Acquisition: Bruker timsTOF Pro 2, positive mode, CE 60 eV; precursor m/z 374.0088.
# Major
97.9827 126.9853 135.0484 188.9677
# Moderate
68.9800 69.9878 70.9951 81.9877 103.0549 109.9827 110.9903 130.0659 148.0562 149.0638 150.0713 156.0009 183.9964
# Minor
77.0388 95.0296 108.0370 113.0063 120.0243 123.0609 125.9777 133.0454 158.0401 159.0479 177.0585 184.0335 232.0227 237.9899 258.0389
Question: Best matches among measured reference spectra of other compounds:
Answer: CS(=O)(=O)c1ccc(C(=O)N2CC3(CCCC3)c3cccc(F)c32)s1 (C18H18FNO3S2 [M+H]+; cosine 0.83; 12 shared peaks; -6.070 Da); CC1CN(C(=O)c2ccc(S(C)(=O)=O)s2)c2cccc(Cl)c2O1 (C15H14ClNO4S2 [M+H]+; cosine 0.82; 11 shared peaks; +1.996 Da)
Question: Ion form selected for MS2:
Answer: [M+H]+
Question: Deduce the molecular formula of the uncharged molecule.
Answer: C15H13ClFNO3S2
Question: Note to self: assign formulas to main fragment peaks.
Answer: 188.9677 C6H5O3S2+, 183.9964 C8H4ClFNO+, 156.0009 C7H4ClFN+, 150.0713 C9H9FN+, 148.0562 C9H7FN+, 133.0454 C9H6F+, 123.0609 C8H8F+, 110.9903 C5H3OS+
Question: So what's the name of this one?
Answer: 8-chloro-6-fluoro-1-(5-methanesulfonylthiophene-2-carbonyl)-1,2,3,4-tetrahydroquinoline
Question: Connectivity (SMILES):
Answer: c1(Cl)cc(F)cc2c1N(C(=O)c1ccc(S(C)(=O)=O)s1)CCC2
